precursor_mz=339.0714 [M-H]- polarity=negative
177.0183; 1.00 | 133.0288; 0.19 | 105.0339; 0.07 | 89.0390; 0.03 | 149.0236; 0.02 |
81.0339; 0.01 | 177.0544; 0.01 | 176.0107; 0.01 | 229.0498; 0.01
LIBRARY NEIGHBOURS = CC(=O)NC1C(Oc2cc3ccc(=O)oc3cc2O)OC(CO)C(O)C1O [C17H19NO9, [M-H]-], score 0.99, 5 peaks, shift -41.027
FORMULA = C15H16O9
FRAGMENTS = 177.0183 C9H5O4-, 133.0288 C8H5O2-
CLASS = Phenylpropanoids and polyketides / Coumarins and derivatives
NP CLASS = Shikimates and Phenylpropanoids > Coumarins
SMILES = O=c1ccc2cc(O)c(OC3OC(CO)C(O)C(O)C3O)cc2o1
NAME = Cichoriin
REPORTED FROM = Taraxacum officinale, Cichorium intybus, Fraxinus ornus, among others
INSTRUMENT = Orbitrap ID-X
COLLISION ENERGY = NCE 60%
